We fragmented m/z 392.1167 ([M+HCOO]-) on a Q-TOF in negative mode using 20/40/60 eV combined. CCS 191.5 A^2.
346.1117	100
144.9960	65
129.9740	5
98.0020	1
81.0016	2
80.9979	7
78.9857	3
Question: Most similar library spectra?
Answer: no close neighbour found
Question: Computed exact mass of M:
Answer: 347.1191
Question: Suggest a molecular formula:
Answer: C18H21NO4S
Question: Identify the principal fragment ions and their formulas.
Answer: 346.1117 C18H20NO4S-; 144.9960 C5H5O3S-; 129.9740 C4H2O3S-
Question: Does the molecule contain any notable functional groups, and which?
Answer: amide, sulfone, benzene ring, furan
Question: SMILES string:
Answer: CC1(C)CC1(CNC(=O)c1ccc(S(C)(=O)=O)o1)c1ccccc1
Question: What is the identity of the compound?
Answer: N-[(2,2-dimethyl-1-phenylcyclopropyl)methyl]-5-methanesulfonylfuran-2-carboxamide
